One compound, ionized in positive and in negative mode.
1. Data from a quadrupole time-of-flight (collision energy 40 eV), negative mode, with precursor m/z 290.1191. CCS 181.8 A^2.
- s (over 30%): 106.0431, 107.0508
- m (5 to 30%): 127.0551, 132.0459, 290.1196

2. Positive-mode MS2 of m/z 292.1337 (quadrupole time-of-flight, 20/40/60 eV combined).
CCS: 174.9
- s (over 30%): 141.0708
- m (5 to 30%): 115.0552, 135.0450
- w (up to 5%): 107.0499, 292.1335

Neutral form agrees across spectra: 291.1264 from 290.1191 as [M-H]-, 291.1264 from 292.1337 as [M+H]+.
Formula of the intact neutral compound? C19H17NO2
Major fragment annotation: from the [M-H]- precursor, 132.0459 C8H6NO-, 127.0551 C10H7-, 107.0508 C7H7O-, 106.0431 C7H6O-
SMILES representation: c12ccccc1cc(CNC(=O)c1ccc(C)c(O)c1)cc2
